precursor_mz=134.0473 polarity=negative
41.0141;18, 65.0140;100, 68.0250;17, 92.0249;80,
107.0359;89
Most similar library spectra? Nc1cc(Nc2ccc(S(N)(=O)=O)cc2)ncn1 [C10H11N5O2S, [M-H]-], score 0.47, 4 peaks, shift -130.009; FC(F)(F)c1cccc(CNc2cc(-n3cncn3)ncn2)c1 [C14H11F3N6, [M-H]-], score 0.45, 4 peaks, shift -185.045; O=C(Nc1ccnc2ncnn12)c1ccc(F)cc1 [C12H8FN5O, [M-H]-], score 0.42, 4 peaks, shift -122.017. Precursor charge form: [M-H]-. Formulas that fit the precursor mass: C5H5N5 (+0.6 ppm). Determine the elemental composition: C5H5N5. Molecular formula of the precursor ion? C5H4N5-. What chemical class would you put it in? Imidazopyrimidines / Purines and purine derivatives. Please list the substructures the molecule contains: imidazole; pyrimidine. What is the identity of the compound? adenine. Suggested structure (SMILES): Nc1ncnc2nc[nH]c12. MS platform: Orbitrap ID-X. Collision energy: 60% (normalized).
